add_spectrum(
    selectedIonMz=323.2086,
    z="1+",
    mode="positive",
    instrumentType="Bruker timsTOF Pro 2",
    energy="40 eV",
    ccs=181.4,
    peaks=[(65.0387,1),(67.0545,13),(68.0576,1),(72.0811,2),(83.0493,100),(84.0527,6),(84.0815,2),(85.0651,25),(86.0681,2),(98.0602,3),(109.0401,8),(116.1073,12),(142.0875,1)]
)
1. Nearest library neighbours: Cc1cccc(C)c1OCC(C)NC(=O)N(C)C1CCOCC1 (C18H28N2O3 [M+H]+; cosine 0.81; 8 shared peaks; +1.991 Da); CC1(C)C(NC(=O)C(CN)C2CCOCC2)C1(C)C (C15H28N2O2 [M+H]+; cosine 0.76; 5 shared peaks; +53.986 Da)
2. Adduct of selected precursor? [M+H]+
3. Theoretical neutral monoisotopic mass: 322.2005
4. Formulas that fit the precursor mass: C16H26N4O3 (+2.6 ppm), C14H28F2N4S (+3.3 ppm), C11H27ClN8O (+5.2 ppm); 17 CHNOPSFCl formulas within 10 ppm
5. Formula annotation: C16H26N4O3
6. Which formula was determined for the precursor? C16H27N4O3+
7. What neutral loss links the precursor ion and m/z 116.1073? C10H13N3O2
8. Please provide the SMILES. C1CC1c1noc(C(NC(=O)N(C)C2CCOCC2)C(C)C)n1
